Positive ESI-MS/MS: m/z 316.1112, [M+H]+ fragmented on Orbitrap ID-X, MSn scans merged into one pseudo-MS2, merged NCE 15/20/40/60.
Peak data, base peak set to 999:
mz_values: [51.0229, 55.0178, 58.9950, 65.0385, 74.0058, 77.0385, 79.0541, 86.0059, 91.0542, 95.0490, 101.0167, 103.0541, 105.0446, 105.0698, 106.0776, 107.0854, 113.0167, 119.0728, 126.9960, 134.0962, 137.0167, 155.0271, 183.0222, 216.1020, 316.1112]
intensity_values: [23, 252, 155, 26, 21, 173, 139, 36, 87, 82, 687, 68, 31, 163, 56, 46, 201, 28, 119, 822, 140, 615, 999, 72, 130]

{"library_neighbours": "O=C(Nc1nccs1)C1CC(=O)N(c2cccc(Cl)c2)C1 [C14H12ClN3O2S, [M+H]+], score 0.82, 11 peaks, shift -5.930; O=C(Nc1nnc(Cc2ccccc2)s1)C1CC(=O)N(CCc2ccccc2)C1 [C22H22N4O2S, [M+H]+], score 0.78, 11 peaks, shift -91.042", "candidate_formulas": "C16H17N3O2S (-0.7 ppm), C16H14F5N (-2.3 ppm), C24H13N (-2.8 ppm), C9H17N9S2 (-2.9 ppm), C9H20ClFN5O2P (+3.8 ppm); 24 CHNOPSFCl formulas within 5 ppm", "formula": "C16H17N3O2S", "fragments": "183.0222 C7H7N2O2S+, 155.0271 C6H7N2OS+, 134.0962 C9H12N+, 101.0167 C3H5N2S+, 55.0178 C3H3O+", "smiles": "Cc1cc(C)cc(N2CC(C(=O)Nc3nccs3)CC2=O)c1"}
